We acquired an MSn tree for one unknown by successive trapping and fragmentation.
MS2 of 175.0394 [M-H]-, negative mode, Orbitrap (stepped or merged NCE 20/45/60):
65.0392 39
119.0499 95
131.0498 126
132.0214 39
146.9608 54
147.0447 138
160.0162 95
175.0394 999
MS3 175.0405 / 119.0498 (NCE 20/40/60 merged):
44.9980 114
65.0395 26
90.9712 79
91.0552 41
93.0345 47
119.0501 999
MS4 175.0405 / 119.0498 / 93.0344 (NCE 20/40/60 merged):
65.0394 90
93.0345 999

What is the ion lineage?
C10H7O3-, minus C2O2 gives C8H7O-, minus C2H2 gives C6H5O-
1. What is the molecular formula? C10H8O3
2. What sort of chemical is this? Phenylpropanoids and polyketides > Coumarins and derivatives > Hydroxycoumarins
3. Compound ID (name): 6-Hydroxy-4-methylcoumarin
4. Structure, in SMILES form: Cc1cc(=O)oc2ccc(O)cc12
